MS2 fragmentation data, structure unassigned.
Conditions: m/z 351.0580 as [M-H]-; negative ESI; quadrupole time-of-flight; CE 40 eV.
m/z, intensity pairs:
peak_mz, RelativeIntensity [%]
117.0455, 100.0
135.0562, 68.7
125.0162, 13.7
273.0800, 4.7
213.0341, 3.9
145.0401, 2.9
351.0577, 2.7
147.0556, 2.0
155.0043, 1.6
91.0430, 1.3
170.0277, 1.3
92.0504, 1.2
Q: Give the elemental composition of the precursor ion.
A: C16H16ClN2O3S-
Q: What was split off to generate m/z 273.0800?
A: CH2O2S
Q: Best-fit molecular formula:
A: C16H17ClN2O3S
Q: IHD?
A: 9
Q: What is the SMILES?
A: N(CCc1ccc(Cl)cc1)C(=O)c1ccccc1NS(C)(=O)=O
